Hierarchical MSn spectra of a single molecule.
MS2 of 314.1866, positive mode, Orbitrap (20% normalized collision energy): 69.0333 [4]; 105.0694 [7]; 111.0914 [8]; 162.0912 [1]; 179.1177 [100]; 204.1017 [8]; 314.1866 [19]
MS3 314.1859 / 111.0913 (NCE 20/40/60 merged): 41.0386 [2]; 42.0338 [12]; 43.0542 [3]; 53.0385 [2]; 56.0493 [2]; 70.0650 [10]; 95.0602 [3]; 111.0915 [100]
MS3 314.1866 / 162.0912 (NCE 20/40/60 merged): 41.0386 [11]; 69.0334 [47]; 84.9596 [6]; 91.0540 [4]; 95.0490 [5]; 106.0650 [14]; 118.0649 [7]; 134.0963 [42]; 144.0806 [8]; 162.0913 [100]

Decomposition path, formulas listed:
C18H24N3O2+, minus C12H13NO2 gives C6H11N2+
C18H24N3O2+, minus C8H12N2O gives C10H12NO+
1. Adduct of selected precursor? [M+H]+
2. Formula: C18H23N3O2
3. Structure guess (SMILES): CC(=O)c1ccc(NC(=O)C(C)Cn2nc(C)c(C)c2C)cc1
